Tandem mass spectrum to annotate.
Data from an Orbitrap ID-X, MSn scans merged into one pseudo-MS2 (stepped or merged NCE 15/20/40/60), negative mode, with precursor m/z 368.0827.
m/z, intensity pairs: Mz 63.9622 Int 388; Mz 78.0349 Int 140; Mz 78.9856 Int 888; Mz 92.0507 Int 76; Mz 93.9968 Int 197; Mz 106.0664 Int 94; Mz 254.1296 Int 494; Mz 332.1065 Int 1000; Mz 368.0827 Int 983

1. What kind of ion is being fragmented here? [M+Cl]-
2. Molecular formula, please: C16H19N3O3S
3. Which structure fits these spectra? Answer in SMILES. c1cc(C)ccc1N(CC(=O)NCc1ccncc1)S(C)(=O)=O
4. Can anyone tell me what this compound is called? 2-[4-methyl(methylsulfonyl)anilino]-N-(4-pyridinylmethyl)acetamide
